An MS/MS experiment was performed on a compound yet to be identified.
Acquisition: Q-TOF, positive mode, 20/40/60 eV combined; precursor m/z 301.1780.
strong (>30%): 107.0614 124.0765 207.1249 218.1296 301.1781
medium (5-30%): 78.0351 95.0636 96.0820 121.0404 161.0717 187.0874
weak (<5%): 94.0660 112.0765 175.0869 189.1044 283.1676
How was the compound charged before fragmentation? [M+H]+. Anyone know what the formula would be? C15H20N6O. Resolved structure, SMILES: Cn1ncnc1CN1CCCC(C(=O)Nc2ccccn2)C1.
